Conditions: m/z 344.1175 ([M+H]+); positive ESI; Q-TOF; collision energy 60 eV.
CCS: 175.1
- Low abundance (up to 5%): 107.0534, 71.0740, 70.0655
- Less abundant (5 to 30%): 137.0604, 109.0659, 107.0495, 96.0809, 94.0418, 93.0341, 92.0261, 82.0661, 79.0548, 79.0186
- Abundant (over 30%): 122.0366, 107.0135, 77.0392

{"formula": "C15H21NO6S", "smiles": "COc1cc(OC)cc(S(=O)(=O)N2CCC(C(=O)O)C(C)C2)c1"}
